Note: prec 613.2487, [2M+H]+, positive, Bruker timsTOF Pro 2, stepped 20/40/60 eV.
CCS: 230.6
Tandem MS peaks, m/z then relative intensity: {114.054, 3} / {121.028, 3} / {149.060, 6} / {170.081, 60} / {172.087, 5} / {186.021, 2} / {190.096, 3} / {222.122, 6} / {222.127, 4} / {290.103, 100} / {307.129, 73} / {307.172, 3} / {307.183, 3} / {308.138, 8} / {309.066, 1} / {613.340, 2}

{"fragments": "307.129 C15H19N2O5+, 290.103 C15H16NO5+, 170.081 C8H12NO3+, 149.060 C9H9O2+, 121.028 C7H5O2+", "formula": "C15H18N2O5", "smiles": "OC(=O)C1CCCN1C(=O)CCOc1ccc(C(N)=O)cc1"}
